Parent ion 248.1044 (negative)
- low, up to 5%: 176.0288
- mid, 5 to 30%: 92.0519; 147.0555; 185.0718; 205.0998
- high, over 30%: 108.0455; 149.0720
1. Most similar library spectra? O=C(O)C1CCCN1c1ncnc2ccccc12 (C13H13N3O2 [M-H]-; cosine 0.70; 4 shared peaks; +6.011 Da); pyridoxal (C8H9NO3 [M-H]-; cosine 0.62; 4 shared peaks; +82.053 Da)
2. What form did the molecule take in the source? [M-H]-
3. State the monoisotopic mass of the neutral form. 249.1113
4. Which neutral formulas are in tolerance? C12H15N3O3 (+1.3 ppm), C9H16FN3O4 (-3.2 ppm), C11H20ClNO3 (-6.0 ppm); 10 CHNOPSFCl formulas within 10 ppm
5. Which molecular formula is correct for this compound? C12H15N3O3
6. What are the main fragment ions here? 205.0998 C11H13N2O2-; 185.0718 C11H9N2O-; 149.0720 C8H9N2O-; 147.0555 C8H7N2O-; 108.0455 C6H6NO-; 92.0519 C6H6N-
7. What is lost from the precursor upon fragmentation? CHNO (isocyanic acid) to 205.0998
8. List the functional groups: amide, pyridine, pyrrolidine
9. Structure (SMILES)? Cc1cc(C(=O)N2CCCC2C(N)=O)cc(O)n1
10. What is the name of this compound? (2S)-1-(2-hydroxy-6-methylpyridine-4-carbonyl)pyrrolidine-2-carboxamide
11. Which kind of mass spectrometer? Bruker timsTOF Pro 2
12. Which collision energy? 40 eV
13. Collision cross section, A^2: 161.4
